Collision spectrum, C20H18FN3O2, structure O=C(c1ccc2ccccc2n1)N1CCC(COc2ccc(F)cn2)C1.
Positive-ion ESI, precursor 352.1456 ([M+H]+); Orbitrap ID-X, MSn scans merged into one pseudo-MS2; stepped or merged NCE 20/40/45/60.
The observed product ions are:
mz = [51.0229, 75.0228, 77.0385, 91.0541, 95.0490, 101.0385, 102.0337, 105.0446, 119.0490, 128.0493, 129.0446, 130.0399, 146.0599, 174.0550, 239.1179, 352.1456]
int = [0.283, 0.496, 0.217, 0.057, 0.142, 0.091, 0.044, 0.047, 0.113, 1.000, 0.266, 0.055, 0.880, 0.082, 0.164, 0.183]
